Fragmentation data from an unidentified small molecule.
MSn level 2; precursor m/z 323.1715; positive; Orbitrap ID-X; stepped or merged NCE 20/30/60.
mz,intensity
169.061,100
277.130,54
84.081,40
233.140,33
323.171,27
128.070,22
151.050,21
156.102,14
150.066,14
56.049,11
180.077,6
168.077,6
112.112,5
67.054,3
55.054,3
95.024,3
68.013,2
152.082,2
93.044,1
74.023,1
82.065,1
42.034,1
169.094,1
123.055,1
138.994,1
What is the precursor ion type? [M+H]+
Which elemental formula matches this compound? C15H22N4O4
Q: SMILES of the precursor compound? C1CCOc2cc(C(=O)NC3CCN(C(=O)OCC)CC3)nn21
